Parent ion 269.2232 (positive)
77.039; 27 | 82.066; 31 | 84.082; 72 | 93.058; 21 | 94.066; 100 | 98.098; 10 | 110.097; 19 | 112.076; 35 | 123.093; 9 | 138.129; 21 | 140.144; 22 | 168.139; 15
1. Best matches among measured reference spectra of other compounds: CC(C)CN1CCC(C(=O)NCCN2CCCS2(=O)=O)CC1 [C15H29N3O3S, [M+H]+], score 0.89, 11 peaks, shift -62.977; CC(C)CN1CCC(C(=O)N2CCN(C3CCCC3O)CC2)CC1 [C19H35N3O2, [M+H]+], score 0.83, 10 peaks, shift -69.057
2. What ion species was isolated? [M+H]+
3. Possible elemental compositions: C15H28N2O2 (+3.2 ppm), C8H25FN8O (+8.9 ppm)
4. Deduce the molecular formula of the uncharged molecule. C15H28N2O2
5. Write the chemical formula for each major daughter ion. 112.076 C6H10NO+; 94.066 C6H8N+; 84.082 C5H10N+
6. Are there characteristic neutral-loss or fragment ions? 84.082 = tetrahydropyridinium (piperidine type)
7. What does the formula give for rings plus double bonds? 3
8. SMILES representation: CC(C)CN1CCC(C(=O)NCC2CCCO2)CC1
9. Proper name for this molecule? 1-(2-methylpropyl)-N-[(oxolan-2-yl)methyl]piperidine-4-carboxamide
10. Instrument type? Bruker timsTOF Pro 2
11. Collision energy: 60 eV
12. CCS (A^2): 169.5
